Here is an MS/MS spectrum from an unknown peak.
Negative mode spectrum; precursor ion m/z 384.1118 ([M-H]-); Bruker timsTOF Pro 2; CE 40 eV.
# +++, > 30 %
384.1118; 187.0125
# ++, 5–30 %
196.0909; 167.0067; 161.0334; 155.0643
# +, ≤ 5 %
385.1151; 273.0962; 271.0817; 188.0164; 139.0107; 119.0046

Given [M-H]-, one obtains M = 384.1118 + 1.0073 = 385.1191 Da.
Even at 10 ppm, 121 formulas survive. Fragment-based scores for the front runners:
C12H24ClN5O5S +1.1 ppm, 98%
C13H19F4N5O2S -1.3 ppm, 98%
C16H18F3N5OS +1.7 ppm, 98%
C10H23N7O5S2 -2.9 ppm, 98%
In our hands C16H18F3N5OS and C10H23N7O5S2 covered the product ions equally; we went with C16H18F3N5OS (+1.7 ppm, RDBE 9).
Formulas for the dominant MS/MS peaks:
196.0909 C9H14N3S-, loss of C7H3F3N2O
187.0125 C7H2F3N2O-, loss of C9H15N3S
167.0067 C7HF2N2O-, loss of C9H16FN3S
161.0334 C6H4F3N2-, loss of C10H13N3OS
155.0643 C7H11N2S-, loss of C9H6F3N3O
The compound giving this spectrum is 4-[(2-methyl-1,3-thiazol-4-yl)methyl]-N-[6-(trifluoromethyl)pyridin-2-yl]piperazine-1-carboxamide, C16H18F3N5OS, SMILES Cc1nc(CN2CCN(C(=O)Nc3cccc(C(F)(F)F)n3)CC2)cs1.
